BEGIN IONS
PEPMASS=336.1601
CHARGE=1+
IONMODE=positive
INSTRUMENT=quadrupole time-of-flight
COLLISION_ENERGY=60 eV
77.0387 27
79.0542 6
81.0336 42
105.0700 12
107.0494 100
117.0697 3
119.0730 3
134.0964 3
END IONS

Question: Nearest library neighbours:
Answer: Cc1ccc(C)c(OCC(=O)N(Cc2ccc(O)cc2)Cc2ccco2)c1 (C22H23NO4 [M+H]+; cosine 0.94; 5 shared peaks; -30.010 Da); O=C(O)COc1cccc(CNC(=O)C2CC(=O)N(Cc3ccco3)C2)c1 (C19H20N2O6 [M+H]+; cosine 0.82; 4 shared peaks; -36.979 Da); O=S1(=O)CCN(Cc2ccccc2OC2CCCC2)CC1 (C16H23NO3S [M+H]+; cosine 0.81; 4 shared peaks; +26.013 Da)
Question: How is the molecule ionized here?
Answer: [M+H]+
Question: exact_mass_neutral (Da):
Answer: 335.1521
Question: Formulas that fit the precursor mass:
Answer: C21H21NO3 (+2.0 ppm), C11H22FN7O2S (-3.4 ppm), C8H23F2N7O3S (-6.8 ppm); 42 CHNOPSFCl formulas within 10 ppm
Question: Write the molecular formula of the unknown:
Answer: C21H21NO3
Question: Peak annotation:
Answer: 117.0697 C9H9+, 107.0494 C7H7O+, 105.0700 C8H9+, 81.0336 C5H5O+, 79.0542 C6H7+, 77.0387 C6H5+
Question: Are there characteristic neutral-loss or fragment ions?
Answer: 107.0494 = hydroxybenzyl; 77.0387 = phenyl
Question: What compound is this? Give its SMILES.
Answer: Cc1ccc(CC(=O)N(Cc2ccc(O)cc2)Cc2ccco2)cc1
Question: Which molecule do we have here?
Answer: N-[(furan-2-yl)methyl]-N-[(4-hydroxyphenyl)methyl]-2-(4-methylphenyl)acetamide
